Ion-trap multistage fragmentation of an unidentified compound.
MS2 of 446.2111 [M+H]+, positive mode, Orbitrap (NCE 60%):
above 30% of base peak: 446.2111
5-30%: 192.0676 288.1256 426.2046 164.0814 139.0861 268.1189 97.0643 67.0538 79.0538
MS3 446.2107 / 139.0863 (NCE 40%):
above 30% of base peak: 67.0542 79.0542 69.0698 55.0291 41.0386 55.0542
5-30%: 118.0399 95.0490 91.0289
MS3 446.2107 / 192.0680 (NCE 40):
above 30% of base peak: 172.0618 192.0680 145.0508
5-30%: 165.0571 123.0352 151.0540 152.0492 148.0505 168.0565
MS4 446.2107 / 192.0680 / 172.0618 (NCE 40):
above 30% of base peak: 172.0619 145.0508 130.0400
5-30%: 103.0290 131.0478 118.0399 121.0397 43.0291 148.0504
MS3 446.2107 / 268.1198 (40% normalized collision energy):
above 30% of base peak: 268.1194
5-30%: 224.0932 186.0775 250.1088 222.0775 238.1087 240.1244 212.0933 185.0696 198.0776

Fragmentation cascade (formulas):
C21H26F2N7O2+, minus C7H12F2N2O gives C14H14N5O+
Molecular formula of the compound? C21H25F2N7O2. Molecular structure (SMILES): Nc1cc(C(F)F)c(-c2nc(N3C4CCC3COC4)nc(N3C4CCC3COC4)n2)cn1.
